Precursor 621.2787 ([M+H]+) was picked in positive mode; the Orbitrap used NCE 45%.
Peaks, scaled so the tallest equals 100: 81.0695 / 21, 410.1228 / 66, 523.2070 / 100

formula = C33H35F3N6O3
fragments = 523.2070 C27H26F3N6O2+, 410.1228 C21H15F3N5O+, 81.0695 C6H9+
name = IRAK inhibitor 4
smiles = CC(C)CCNC(=O)c1ccc2c(c1)nc(Nc1n[nH]c3ccc(-c4ccccc4OC(F)(F)F)cc13)n2C1CCC(O)CC1
